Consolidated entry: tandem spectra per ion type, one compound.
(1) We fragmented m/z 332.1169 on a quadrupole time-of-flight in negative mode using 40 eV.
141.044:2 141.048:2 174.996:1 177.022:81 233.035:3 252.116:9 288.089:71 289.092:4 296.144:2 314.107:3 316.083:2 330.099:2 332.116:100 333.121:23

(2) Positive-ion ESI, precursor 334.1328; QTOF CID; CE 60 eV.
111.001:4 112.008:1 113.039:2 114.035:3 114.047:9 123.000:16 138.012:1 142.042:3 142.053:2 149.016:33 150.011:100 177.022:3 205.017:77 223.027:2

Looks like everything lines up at 333.1242 from 332.1169 as [M-H]-, 333.1255 from 334.1328 as [M+H]+ neutral.
FORMULA: C17H20ClN3O2
FRAGMENTS: from the [M-H]- precursor, 288.089 C15H15ClN3O-; 177.022 C9H6ClN2-
SMILES: CC(O)C1CCN(C(=O)c2cc(-c3ccccc3Cl)[nH]n2)CC1
